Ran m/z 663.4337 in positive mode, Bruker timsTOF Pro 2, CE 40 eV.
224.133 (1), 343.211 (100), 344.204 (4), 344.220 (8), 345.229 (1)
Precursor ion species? [2M+Na]+. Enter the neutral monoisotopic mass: 320.2212. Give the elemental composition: C17H28N4O2. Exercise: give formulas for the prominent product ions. 343.211 C17H28N4NaO2+.
